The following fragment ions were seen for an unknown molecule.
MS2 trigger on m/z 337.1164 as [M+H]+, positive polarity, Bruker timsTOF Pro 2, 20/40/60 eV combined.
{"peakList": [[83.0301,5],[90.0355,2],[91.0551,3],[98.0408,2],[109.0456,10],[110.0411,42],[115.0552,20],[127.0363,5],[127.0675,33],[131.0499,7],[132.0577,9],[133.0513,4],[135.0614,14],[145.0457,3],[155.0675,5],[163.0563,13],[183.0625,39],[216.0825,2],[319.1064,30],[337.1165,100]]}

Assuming [M+H]+, subtracting the adduct gives 337.1164 - 1.0073 = 336.1091 Da for the neutral.
Accurate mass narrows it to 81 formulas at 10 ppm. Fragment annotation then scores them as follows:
C12H13FN8O3 -1.0 ppm, 100%
C17H15F3N2O2 +1.7 ppm, 100%
C14H16F4N2O3 -1.7 ppm, 100%
Fragments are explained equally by C17H15F3N2O2 and C12H13FN8O3; identified formula C17H15F3N2O2 (+1.7 ppm, RDBE 10).
Diagnostic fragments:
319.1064 C17H14F3N2O+, loss of water (H2O)
133.0513 C8H7NO+, loss of C9H9F3NO
110.0411 C3H6F2NO+, loss of C14H10FNO
109.0456 C4H7F2O+, loss of C13H9FN2O
83.0301 C2H5F2O+, loss of C15H11FN2O
For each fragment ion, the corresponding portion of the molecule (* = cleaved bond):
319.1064 *c1ccccc1CC(C(=O)NCc1ncccc1F)C(*)C(F)F
83.0301 *OC(*)C(F)F
Everything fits rac-(2R,3R)-2-(difluoromethyl)-N-[(3-fluoropyridin-2-yl)methyl]-3,4-dihydro-2H-1-benzopyran-3-carboxamide, C17H15F3N2O2, SMILES O=C(NCc1ncccc1F)C1Cc2ccccc2OC1C(F)F.
